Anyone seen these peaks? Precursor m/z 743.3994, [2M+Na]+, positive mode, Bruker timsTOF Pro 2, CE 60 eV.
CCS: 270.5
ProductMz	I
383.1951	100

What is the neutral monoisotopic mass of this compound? 360.2049. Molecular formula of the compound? C20H28N2O4. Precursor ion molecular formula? C40H56N4NaO8+. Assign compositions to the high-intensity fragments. 383.1951 C20H28N2NaO4+. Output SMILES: COCC1(C2CCC2)CN(C(=O)NCCC2COc3ccccc3O2)C1.
